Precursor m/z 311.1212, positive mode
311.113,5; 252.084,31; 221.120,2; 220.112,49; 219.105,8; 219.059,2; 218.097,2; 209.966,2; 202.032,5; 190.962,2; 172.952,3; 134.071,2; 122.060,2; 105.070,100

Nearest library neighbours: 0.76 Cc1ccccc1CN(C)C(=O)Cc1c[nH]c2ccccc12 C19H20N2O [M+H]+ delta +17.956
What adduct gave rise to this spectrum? [M+H]+
Formula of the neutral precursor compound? C18H18N2OS
Which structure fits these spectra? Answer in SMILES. Cc1ccccc1Cn1cc(SCC(N)=O)c2ccccc21
Instrument: Orbitrap ID-X
CE: NCE 30%
